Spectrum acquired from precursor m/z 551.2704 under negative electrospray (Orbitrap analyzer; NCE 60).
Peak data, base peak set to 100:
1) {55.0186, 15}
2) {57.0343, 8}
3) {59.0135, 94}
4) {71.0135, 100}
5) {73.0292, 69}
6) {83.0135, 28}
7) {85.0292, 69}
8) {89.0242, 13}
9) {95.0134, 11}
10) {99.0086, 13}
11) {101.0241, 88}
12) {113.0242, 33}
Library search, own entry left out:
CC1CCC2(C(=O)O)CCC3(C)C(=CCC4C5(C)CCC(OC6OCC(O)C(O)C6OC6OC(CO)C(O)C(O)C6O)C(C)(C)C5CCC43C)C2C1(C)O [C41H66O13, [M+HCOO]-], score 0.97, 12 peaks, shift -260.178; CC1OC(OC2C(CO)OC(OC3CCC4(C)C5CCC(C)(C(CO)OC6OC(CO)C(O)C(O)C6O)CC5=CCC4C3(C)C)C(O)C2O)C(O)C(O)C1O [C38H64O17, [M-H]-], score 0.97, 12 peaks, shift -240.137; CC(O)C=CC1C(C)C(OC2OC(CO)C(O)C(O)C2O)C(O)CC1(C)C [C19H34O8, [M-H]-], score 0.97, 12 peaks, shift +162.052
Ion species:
[M+HCOO]-
Neutral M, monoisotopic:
506.2727
Formula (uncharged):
C24H42O11
PRECURSOR_FORMULA:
C25H43O13-
Note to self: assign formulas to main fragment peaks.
101.0241 C4H5O3-; 71.0135 C3H3O2-; 59.0135 C2H3O2-
Classification:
Prenol lipids / Terpene glycosides
Structure, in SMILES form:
CC(O)C=CC1C(C)CC(OC2OC(COC3OCC(O)(CO)C3O)C(O)C(O)C2O)CC1(C)C
